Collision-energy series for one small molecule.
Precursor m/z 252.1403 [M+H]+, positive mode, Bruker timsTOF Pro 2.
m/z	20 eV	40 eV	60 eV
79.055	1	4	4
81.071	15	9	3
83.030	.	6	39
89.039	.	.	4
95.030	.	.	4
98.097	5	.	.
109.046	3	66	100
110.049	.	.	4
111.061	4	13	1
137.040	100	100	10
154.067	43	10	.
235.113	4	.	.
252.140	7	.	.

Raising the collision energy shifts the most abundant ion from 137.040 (C8H6FO+) to 109.046 (C7H6F+).
Question: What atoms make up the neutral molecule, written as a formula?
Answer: C14H18FNO2
Question: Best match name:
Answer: 4-fluoro-N-[1-(hydroxymethyl)cyclopentyl]-2-methylbenzamide
Question: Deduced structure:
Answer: Cc1cc(F)ccc1C(=O)NC1(CO)CCCC1
